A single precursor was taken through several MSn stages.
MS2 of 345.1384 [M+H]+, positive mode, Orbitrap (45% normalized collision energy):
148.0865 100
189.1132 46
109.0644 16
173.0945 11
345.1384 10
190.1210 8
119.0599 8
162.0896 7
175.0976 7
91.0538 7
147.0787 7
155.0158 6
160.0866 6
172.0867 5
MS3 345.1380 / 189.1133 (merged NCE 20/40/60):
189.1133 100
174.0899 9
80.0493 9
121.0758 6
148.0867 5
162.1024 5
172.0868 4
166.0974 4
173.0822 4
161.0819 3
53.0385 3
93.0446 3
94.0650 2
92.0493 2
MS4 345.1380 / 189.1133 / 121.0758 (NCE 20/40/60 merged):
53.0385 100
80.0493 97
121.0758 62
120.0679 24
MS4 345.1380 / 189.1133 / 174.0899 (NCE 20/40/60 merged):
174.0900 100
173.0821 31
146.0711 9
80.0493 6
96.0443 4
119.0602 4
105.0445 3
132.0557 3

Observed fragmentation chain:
C17H21N4O2S+, minus C7H8O2S gives C10H13N4+, minus CH3 gives C9H10N4+
What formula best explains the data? C17H20N4O2S
Candidate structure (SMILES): c1(S(=O)(=O)NCCCc2cnc3cc(C)nn3c2)cccc(C)c1
